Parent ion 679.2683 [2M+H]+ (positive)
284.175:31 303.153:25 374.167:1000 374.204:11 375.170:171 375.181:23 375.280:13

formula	C15H16F3N5O
instrument	Bruker timsTOF Pro 2
collision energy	60 eV
ccs	235.4
